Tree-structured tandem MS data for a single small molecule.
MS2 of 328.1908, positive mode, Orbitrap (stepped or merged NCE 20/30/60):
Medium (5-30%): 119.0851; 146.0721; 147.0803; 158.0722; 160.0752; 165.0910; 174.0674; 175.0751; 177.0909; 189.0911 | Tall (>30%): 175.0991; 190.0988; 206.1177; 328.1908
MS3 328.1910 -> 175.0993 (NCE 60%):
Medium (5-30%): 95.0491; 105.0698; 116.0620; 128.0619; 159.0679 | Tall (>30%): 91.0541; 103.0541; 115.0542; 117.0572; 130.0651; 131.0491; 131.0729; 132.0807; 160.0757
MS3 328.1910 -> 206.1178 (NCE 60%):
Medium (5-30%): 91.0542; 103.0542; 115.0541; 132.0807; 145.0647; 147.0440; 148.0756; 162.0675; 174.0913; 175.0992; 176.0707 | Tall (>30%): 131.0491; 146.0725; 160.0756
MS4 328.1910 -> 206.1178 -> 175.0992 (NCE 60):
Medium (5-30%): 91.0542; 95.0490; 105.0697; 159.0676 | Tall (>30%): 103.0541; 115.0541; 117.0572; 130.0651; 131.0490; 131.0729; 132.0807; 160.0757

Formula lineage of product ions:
C20H26NO3+ -(C9H13O2)-> C11H13NO+
C20H26NO3+ -(C8H10O)-> C12H16NO2+ -(CH3O)-> C11H13NO+
1. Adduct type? [M+H]+
2. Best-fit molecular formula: C20H25NO3
3. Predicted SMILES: CCc1ccc(OCC2NCCc3cc(OC)c(OC)cc32)cc1
